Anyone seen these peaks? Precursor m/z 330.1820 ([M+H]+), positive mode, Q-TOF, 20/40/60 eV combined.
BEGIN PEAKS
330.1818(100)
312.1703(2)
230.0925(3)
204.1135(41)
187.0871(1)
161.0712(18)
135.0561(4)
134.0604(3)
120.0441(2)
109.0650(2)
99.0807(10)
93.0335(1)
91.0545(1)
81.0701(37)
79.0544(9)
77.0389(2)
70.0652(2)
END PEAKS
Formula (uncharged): C18H23N3O3
What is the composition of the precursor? C18H24N3O3+
For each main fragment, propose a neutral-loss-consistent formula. 204.1135 C11H14N3O+; 161.0712 C9H9N2O+; 81.0701 C6H9+
Tentative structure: CC1(C)CCC(C(=O)N2CCN(c3nc4ccccc4o3)CC2)O1
